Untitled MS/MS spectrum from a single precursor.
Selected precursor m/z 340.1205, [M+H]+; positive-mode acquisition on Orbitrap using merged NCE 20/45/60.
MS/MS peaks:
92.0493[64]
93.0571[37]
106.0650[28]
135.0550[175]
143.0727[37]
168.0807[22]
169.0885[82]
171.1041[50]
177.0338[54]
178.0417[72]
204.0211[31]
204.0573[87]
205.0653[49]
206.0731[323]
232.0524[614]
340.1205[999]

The [M+H]+ assignment implies a neutral mass of 340.1205 - 1.0073 = 339.1132 Da.
Elemental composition C19H18ClN3O (-1.8 ppm, RDBE 12), picked from 32 formulas within 5 ppm.
Fragment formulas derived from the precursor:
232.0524 C13H11ClNO+, loss of C6H8N2
206.0731 C12H13ClN+, loss of C7H6N2O
204.0573 C12H11ClN+, loss of C7H8N2O
178.0417 C10H9ClN+, loss of C9H10N2O
177.0338 C13H5O+, loss of C6H14ClN3
171.1041 C12H13N+, loss of C7H6ClN2O
169.0885 C12H11N+, loss of C7H8ClN2O
135.0550 C7H7N2O+, loss of C12H12ClN
92.0493 C6H6N+, loss of C13H13ClN2O
The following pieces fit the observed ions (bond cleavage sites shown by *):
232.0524 *C(=O)c1cc(-c2ccc(Cl)cc2)cn1CC
206.0731 *c1cc(-c2ccc(Cl)cc2)cn1CC
204.0573 *c1cc(-c2ccc(Cl)cc2)cn1CC
178.0417 *c1cc(-c2ccc(Cl)cc2)cn1*
The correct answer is 4-(4-CHLOROPHENYL)-1-ETHYL-N-[(PYRIDIN-3-YL)METHYL]-1H-PYRROLE-2-CARBOXAMIDE, C19H18ClN3O, SMILES CCn1cc(-c2ccc(Cl)cc2)cc1C(=O)NCc1cccnc1.
